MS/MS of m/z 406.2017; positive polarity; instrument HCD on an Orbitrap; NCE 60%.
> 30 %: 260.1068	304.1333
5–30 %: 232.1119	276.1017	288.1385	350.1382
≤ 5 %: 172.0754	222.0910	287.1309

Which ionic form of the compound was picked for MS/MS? [M+H]+
Determine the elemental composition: C25H27NO4
Structural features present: carboxylic acid, benzene ring, pyridine
2D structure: Cc1nc2ccccc2c(-c2ccc3c(c2)CCCO3)c1C(OC(C)(C)C)C(=O)O
